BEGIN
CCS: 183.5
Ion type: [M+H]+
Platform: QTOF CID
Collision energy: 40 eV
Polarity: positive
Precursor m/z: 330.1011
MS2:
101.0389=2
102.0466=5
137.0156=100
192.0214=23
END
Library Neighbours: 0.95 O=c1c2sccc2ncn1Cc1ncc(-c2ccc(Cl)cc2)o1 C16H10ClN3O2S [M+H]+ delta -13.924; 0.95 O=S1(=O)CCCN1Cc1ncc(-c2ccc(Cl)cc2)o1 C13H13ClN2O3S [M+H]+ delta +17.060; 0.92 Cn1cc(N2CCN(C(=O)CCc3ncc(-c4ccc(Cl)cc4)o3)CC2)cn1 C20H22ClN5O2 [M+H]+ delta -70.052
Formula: C17H16ClN3O2
Smiles: OC1CCc2cnn(Cc3ncc(-c4cccc(Cl)c4)o3)c2C1
